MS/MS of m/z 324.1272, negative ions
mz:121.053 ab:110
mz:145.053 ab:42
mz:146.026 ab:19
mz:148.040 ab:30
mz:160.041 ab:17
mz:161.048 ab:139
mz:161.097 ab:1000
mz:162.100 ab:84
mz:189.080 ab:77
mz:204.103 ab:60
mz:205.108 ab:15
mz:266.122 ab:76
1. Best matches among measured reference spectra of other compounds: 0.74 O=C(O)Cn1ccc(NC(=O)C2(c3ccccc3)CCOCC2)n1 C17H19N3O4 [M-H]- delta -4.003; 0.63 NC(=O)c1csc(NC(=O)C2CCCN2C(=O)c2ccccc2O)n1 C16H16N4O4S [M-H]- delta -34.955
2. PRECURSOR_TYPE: [M-H]-
3. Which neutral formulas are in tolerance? C16H23NO4S (-0.9 ppm), C9H23N7O2S2 (-3.0 ppm), C13H24FNO5S (-4.4 ppm); 39 CHNOPSFCl formulas within 10 ppm
4. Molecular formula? C16H23NO4S
5. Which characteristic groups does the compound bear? carboxylic acid, amide, thioether, benzene ring
6. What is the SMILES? CCSC(C(=O)Nc1ccc(OCC(=O)O)cc1C)C(C)C
7. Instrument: Bruker timsTOF Pro 2
8. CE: 40 eV
9. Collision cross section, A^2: 176.8
